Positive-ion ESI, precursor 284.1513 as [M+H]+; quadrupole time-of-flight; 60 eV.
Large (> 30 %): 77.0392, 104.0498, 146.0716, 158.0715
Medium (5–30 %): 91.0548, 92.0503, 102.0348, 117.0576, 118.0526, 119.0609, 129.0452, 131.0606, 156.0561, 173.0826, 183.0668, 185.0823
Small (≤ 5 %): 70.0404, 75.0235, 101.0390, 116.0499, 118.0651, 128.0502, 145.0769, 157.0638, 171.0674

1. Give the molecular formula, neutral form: C15H17N5O
2. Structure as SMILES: CCC(C)c1nc(Cc2nncn2-c2ccccc2)no1
3. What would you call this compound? 5-(butan-2-yl)-3-[(4-phenyl-4H-1,2,4-triazol-3-yl)methyl]-1,2,4-oxadiazole
